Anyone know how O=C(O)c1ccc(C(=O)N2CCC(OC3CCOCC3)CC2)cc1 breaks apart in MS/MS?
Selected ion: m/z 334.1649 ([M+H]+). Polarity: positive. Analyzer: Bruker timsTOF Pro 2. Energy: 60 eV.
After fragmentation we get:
          peak_mz RelativeIntensity
-----------------------------------
           65.039                 2
           75.023                 3
           93.034                11
          103.018                 4
          121.029                75
          139.039                 3
          149.024               100
CCS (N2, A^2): 187.9
